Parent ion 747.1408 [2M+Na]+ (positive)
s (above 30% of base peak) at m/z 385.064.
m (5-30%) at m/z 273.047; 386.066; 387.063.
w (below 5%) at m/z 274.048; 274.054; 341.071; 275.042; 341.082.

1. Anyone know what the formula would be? C14H16F2N2O5S
2. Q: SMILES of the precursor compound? OC(=O)C1(C(=O)Nc2cc(NS(=O)(=O)CCC)c(F)cc2F)CC1
3. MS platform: Bruker timsTOF Pro 2
4. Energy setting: 40 eV
5. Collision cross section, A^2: 250.6
